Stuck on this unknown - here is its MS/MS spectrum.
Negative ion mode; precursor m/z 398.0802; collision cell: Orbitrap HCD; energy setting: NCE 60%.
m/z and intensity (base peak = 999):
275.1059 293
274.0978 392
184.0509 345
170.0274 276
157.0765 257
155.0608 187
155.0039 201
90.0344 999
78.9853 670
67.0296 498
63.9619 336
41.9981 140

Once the [M-H]- adduct is accounted for, M = 398.0802 + 1.0073 = 399.0875 Da.
Candidates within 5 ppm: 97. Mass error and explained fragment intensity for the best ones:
C12H14FN9O4S +0.3 ppm, 94%
C13H18N7O4PS -1.0 ppm, 100%
C14H18ClN7O3S -1.4 ppm, 100%
C19H17N3O5S -3.5 ppm, 100%
Fragment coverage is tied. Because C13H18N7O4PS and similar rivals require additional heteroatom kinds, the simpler C19H17N3O5S is chosen (-3.5 ppm; RDBE 13).
Top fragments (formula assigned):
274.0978 C17H12N3O-, loss of C2H4O4S
90.0344 C6H4N-, loss of C13H12N2O5S
78.9853 CH3O2S-, loss of C18H13N3O3
67.0296 C3H3N2-, loss of C16H13NO5S
63.9619 O2S-, loss of C19H16N3O3
Interpreted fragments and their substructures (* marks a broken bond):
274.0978 *c1cc(*)cc(NC(=O)c2ccc(Cn3cccn3)cc2)c1
78.9853 *S(C)(=O)=O
67.0296 *n1cccn1
The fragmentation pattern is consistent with C(c1ccc(C(=O)Nc2cc(C(=O)O)cc(S(C)(=O)=O)c2)cc1)n1cccn1, formula C19H17N3O5S.
